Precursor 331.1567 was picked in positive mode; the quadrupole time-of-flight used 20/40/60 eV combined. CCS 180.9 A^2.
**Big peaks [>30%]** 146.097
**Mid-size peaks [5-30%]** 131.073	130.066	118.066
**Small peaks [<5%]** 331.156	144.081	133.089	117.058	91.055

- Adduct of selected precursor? [M+H]+
- The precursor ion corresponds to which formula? C20H19N4O+
- Assign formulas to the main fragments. 146.097 C10H12N+, 131.073 C9H9N+, 130.066 C9H8N+, 118.066 C8H8N+, 91.055 C7H7+
- List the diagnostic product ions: 91.055 = benzyl/tropylium
- What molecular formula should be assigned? C20H18N4O
- What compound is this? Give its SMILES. c1cccc2c1N(Cc1nc3ccccc3c(=O)n1CC#N)CCC2
